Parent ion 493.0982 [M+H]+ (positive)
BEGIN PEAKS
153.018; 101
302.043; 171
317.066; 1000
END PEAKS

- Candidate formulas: C22H20O13 (+1.1 ppm), C35H12N2O2 (+2.1 ppm), C18H18FN8O4PS (+3.2 ppm), C16H28Cl2FN4O4PS (-4.2 ppm); 264 CHNOPSFCl formulas within 5 ppm
- Determine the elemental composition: C22H20O13
- Parent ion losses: C6H8O6 (an anhydro-hexuronic acid) to 317.066
- Classification: Flavonoid glycosides
- Structural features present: carboxylic acid, phenol, alcohol, methoxy, glycoside, benzene ring
- What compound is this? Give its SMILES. COc1cc(-c2oc3cc(O)cc(O)c3c(=O)c2OC2OC(C(=O)O)C(O)C(O)C2O)ccc1O
- Compound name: Isorhamnetin 3-glucuronide
- Which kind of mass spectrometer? Orbitrap ID-X
- Energy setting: NCE 15/20/60 merged
